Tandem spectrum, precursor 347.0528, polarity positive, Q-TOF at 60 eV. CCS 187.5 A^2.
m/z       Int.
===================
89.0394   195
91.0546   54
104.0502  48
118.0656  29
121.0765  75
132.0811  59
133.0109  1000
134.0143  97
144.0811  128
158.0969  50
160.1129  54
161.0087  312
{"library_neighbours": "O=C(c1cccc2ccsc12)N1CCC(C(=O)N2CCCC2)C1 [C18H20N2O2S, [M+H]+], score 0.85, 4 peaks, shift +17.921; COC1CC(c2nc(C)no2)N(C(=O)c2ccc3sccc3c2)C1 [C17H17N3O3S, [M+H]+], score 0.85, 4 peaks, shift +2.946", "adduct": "[M+H]+", "neutral_mass": "346.0446", "candidate_formulas": "C16H14N2O3S2 (+2.7 ppm), C15H16ClFO4S (+3.9 ppm), C11H12F2N6OS2 (-7.8 ppm), C16H17ClF2S2 (+7.8 ppm); 135 CHNOPSFCl formulas within 10 ppm", "formula": "C16H14N2O3S2", "fragments": "133.0109 C8H5S+, 104.0502 C7H6N+", "smiles": "CNS(=O)(=O)c1ccc(NC(=O)c2ccc3sccc3c2)cc1"}
